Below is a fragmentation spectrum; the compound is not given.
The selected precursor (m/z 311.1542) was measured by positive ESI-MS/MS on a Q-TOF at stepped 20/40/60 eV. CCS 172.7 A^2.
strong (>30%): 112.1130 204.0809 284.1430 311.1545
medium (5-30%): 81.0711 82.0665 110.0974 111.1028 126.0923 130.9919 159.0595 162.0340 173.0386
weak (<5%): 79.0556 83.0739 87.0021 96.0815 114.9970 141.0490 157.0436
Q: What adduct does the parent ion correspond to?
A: [M+H]+
Q: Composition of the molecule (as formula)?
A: C14H22N4O2S
Q: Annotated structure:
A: CC(C)n1cnc(S(=O)(=O)N(C)C2(C#N)CCCCC2)c1
